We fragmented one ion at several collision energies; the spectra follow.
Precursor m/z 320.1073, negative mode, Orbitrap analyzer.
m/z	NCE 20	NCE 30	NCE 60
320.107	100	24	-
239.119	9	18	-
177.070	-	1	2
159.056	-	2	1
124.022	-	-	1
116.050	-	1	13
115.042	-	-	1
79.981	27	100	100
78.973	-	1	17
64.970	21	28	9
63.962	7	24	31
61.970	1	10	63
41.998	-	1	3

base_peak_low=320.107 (C15H18N3O3S-); base_peak_high=79.981 (H2NO2S-)
Q: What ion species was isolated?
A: [M-H]-
Q: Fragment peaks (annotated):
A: 239.119 C15H15N2O-, 116.050 C8H6N-, 79.981 H2NO2S-, 78.973 HNO2S-, 64.970 HO2S-, 63.962 O2S-, 61.970 NOS-
Q: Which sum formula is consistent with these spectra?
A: C15H19N3O3S
Q: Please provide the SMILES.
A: NS(=O)(=O)CC1CCCN(C(=O)c2cc3ccccc3[nH]2)C1
